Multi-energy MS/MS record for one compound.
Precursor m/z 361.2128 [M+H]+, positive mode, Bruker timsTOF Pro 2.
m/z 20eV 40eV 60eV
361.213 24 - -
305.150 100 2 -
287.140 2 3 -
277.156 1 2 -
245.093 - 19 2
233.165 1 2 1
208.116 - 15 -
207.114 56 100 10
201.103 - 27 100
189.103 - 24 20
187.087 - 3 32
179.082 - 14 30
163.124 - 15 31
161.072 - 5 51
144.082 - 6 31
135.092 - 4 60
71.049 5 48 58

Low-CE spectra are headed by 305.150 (C16H21N2O4+); high-CE spectra are headed by 201.103 (C12H13N2O+).
Fragment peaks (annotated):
305.150 C16H21N2O4+, 245.093 C13H13N2O3+, 207.114 C11H15N2O2+, 201.103 C12H13N2O+, 189.103 C11H13N2O+, 187.087 C11H11N2O+, 163.124 C10H15N2+, 144.082 C10H10N+
What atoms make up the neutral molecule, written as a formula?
C20H28N2O4
Candidate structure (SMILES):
Cc1ccc(NC(=O)OC(C)(C)C)c2c1N(C(=O)C1CCCO1)CCC2
